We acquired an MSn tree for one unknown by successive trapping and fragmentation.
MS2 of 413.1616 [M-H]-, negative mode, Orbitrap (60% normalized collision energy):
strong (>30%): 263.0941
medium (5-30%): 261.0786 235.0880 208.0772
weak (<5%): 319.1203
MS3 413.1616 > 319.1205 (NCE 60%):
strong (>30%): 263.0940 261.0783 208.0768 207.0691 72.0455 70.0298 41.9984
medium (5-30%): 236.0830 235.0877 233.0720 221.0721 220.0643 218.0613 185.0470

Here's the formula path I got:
C24H21N4O3- -(C6H6O)-> C18H15N4O2-
formula: C24H22N4O3
name: 6-(2-phenoxypropanoyl)-2-phenyl-5,6,7,8-tetrahydropyrazolo[1,5-a]pyrido[3,4-d]pyrimidin-9(1H)-one
smiles: c1ccccc1OC(C)C(=O)N1CCc2c(nc3cc(-c4ccccc4)[nH]n3c2=O)C1
